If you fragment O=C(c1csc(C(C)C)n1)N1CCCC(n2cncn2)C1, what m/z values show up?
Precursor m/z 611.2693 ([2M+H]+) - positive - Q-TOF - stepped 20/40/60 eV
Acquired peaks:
strong (>30%): 306.1387 [C14H20N5OS+] 237.1062 [C12H17N2OS+] 154.0322 [C7H8NOS+]
medium (5-30%): 183.0597 [C8H11N2OS+]
weak (<5%): 84.0816 [C5H10N+]
